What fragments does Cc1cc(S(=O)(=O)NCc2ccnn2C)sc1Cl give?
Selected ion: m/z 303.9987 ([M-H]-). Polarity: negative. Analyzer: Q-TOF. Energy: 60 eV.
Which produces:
63.963 46 O2S-
64.970 78 HO2S-
70.996 76
77.966 20 NO2S-
80.980 93 C4HS-
94.993 3
94.995 19 C5H3S-
96.005 16 C5H4S-
97.010 61 C5H5S-
97.015 16
113.007 6
130.971 100 C5H4ClS-
130.975 61
Collision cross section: 163.9
